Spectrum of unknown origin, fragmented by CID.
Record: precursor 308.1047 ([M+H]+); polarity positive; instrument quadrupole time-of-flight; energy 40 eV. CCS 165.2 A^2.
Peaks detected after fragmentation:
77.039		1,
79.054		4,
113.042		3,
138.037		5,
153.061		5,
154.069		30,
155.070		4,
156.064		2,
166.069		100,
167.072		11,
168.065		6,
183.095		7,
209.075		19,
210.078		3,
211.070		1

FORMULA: C12H16F3N3OS
SMILES: O=C(NCCc1nc2c(s1)CCCC2)NCC(F)(F)F
